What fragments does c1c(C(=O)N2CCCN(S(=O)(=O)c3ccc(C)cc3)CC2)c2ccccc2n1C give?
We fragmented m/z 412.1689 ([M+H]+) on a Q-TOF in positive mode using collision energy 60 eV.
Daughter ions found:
mz,intensity,formula
77.039,24,C6H5+
103.054,59,
130.065,230,C9H8N+
158.061,999,C10H8NO+
